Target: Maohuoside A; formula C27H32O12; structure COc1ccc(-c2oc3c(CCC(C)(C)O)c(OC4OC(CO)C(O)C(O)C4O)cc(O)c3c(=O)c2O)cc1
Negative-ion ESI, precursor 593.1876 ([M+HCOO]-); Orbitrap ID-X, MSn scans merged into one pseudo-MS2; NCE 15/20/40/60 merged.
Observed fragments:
above 30% of base peak: 311.055; 370.105; 385.129
5-30%: 177.019; 297.040; 312.063; 547.182
below 5%: 133.029; 163.003; 269.045; 283.061; 355.081; 369.097; 427.140
